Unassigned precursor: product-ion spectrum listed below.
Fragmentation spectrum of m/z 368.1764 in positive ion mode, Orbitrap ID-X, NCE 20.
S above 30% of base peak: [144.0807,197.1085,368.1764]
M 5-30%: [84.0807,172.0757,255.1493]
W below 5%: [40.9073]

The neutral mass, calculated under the [M+H]+ assumption, is 368.1764 - 1.0073 = 367.1691 Da.
Taking C21H22FN3O2 from the 29 candidates at 5 ppm (-1.3 ppm error, RDBE 12).
Main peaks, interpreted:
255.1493 C16H19N2O+, loss of C5H4FNO
197.1085 C10H14FN2O+, loss of C11H9NO
172.0757 C11H10NO+, loss of C10H13FN2O
144.0807 C10H10N+, loss of C11H13FN2O2
84.0807 C5H10N+, loss of C16H13FN2O2
Final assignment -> 1-(3-{[(5-fluoropyridin-2-yl)oxy]methyl}pyrrolidin-1-yl)-2-(1-methyl-1H-indol-3-yl)ethan-1-one, C21H22FN3O2, c1cccc2c(CC(=O)N3CCC(COc4ccc(F)cn4)C3)cn(C)c12
